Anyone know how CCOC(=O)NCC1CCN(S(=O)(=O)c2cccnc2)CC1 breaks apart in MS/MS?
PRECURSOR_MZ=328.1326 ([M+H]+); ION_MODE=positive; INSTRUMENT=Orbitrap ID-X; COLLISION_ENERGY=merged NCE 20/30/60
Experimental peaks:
Big peaks (30-100%): 282.0907, 139.0863
Mid-size peaks (5-30%): 328.1306, 239.0848, 185.1282, 144.0111, 96.0803, 96.0440, 85.0882, 84.0803, 80.0490, 78.0334
Small peaks (0-5%): 210.0493, 141.9953, 97.0882, 91.0538, 82.0646, 79.0412, 69.0695, 68.0491
